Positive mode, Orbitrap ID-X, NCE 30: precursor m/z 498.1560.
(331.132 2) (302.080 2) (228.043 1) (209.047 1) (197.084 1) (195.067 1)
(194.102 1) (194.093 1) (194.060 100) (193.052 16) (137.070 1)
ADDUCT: [M+H]+
NEUTRAL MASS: 497.1500
FORMULA: C21H28ClN5O5S
NAME: ETHYL 2-[(3-{[4-(2-CHLOROPHENYL)PIPERAZIN-1-YL]SULFONYL}-1-PROPYL-1H-PYRAZOL-4-YL)FORMAMIDO]ACETATE
SMILES: CCCn1cc(C(=O)NCC(=O)OCC)c(S(=O)(=O)N2CCN(c3ccccc3Cl)CC2)n1
